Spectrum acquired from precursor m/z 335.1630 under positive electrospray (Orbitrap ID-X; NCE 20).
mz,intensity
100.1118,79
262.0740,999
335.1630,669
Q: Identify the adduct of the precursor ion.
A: [M+H]+
Q: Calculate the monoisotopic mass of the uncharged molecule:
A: 334.1560
Q: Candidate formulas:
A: C16H23N4O2P (-0.4 ppm), C17H23ClN4O (-0.9 ppm), C15H19FN6O2 (+1.1 ppm), C15H27O6P (+3.6 ppm); 22 CHNOPSFCl formulas within 5 ppm
Q: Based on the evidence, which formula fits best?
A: C17H23ClN4O
Q: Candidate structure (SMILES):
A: CCN(CC)CCn1ncc(NCc2ccccc2)c(Cl)c1=O
